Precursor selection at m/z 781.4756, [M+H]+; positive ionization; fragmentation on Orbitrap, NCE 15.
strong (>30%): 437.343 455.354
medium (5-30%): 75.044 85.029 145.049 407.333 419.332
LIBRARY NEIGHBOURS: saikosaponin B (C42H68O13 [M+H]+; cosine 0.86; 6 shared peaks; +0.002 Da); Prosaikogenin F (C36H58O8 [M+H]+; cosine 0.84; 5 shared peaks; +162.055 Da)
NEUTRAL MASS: 780.4660
FORMULA: C42H68O13
FRAGMENTS: 455.354 C30H47O3+; 437.343 C30H45O2+; 419.332 C30H43O+
CLASS: Prenol lipids / Terpene glycosides
NP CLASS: Terpenoids / Triterpenoids
SMILES: CC1OC(OC2CCC3(C)C(CCC4(C)C3C=CC35OCC6(CCC(C)(C)CC63)C(O)CC45C)C2(C)CO)C(O)C(OC2OC(CO)C(O)C(O)C2O)C1O
